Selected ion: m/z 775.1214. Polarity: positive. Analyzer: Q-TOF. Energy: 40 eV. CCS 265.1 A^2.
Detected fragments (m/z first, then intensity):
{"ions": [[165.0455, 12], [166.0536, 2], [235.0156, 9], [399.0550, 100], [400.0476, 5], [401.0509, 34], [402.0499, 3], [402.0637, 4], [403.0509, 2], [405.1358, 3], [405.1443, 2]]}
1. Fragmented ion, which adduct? [2M+Na]+
2. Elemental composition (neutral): C18H17ClN2O3S
3. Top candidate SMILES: N(C(c1ccc(Cl)cc1)C1CC1)S(=O)(=O)Cc1noc2ccccc12
4. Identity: 1-(1,2-benzoxazol-3-yl)-N-[(4-chlorophenyl)(cyclopropyl)methyl]methanesulfonamide
